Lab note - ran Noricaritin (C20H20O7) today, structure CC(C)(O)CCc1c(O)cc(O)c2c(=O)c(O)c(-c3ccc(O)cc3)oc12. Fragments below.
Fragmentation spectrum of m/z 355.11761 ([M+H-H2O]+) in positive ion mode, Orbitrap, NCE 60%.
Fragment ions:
(299.05582 100)
(229.04999 28)
(121.02821 25)
(173.05980 19)
(107.01260 4)
(201.05472 4)
(197.06010 2)
(253.04897 2)
(55.01769 2)
(183.02885 2)
